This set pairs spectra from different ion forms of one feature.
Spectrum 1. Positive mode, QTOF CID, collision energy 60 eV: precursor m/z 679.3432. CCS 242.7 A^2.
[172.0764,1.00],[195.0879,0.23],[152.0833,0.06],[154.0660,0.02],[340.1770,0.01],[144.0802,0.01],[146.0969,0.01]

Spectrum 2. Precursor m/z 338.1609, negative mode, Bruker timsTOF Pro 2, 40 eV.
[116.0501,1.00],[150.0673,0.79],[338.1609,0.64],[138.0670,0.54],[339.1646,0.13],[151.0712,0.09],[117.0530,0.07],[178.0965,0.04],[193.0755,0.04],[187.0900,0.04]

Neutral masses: 339.1680 from 679.3432 as [2M+H]+, 339.1682 from 338.1609 as [M-H]-.
{"formula": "C18H21N5O2", "fragments": "from the [2M+H]+ precursor, 195.0879 C8H11N4O2+, 172.0764 C11H10NO+, 152.0833 C7H10N3O+", "smiles": "CCn1c(C(=O)N2CCC(c3nc(=O)[nH][nH]3)CC2)cc2ccccc21"}
